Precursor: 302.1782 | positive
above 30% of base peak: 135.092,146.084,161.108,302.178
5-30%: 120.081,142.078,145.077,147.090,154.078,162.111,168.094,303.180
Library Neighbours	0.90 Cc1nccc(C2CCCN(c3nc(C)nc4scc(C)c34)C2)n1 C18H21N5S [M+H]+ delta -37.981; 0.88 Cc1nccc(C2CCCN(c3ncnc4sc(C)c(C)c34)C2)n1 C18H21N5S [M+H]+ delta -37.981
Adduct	[M+H]+
Formula	C16H20FN5
Fragments	161.108 C10H13N2+, 154.078 C7H9FN3+, 142.078 C6H9FN3+, 135.092 C8H11N2+, 120.081 C8H10N+
Smiles	Cc1nccc(C2CCCN(c3nc(C)nc(C)c3F)C2)n1
Instrument	Bruker timsTOF Pro 2
Collision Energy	40 eV
Ccs	166.3
